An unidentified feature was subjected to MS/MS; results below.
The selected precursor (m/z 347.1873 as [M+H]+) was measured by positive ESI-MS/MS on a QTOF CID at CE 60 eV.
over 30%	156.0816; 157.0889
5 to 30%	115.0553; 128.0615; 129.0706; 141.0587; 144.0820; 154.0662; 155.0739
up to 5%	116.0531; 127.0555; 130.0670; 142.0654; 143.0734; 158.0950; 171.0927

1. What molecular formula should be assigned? C21H22N4O
2. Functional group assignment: amide, secondary amine, benzene ring, pyridine, pyrrolidine
3. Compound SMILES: Cc1ccc2cc(CNC3CCN(C(=O)c4cccnc4)C3)ccc2n1
